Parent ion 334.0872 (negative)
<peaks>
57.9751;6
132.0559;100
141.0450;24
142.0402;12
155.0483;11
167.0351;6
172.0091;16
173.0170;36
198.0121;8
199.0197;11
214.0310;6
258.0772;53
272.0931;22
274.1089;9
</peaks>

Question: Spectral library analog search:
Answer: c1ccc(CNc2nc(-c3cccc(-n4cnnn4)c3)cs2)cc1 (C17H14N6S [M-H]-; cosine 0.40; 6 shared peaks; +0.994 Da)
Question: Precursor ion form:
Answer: [M-H]-
Question: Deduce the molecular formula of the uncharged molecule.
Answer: C16H13N7S
Question: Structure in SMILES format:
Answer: s1cc(-c2cccc(-n3cnnn3)c2)nc1Nc1ncccc1C
Question: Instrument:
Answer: Orbitrap ID-X
Question: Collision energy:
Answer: NCE 60%
